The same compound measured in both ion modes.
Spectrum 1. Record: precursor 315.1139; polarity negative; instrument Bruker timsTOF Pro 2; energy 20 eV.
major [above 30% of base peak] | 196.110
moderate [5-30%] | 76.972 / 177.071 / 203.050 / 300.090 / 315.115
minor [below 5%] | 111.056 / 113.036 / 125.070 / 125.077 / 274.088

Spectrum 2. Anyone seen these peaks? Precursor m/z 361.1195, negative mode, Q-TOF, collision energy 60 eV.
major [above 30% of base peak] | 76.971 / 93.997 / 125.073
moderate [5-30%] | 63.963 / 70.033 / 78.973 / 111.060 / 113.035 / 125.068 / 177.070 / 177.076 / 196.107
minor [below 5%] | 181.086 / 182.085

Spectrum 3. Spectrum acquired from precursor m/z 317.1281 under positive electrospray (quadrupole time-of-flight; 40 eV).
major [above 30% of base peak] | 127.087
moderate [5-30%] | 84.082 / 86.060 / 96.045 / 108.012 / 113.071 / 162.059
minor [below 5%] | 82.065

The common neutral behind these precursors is 316.1212 from 315.1139 as [M-H]-; 316.1213 from 361.1195 as [M+HCOO]-; 316.1208 from 317.1281 as [M+H]+.
{"formula": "C12H20N4O4S", "fragments": "from the [M+H]+ precursor, 127.087 C6H11N2O+; 113.071 C5H9N2O+; 96.045 C5H6NO+; 86.060 C4H8NO+; 84.082 C5H10N+", "smiles": "Cc1noc(C)c1NC(=O)NCC1CCCN1S(C)(=O)=O"}
